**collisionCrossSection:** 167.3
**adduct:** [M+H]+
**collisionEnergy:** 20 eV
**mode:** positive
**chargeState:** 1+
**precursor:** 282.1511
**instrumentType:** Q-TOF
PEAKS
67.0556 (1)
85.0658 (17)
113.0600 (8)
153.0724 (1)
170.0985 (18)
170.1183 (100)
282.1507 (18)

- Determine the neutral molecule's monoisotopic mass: 281.1427
- formula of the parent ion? C15H21FNO3+
- Any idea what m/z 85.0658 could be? C5H9O+
- Proposed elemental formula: C15H20FNO3
- double_bond_equivalents: 6
- Structure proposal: CC(CNC(=O)C1CCOCC1)Oc1ccc(F)cc1
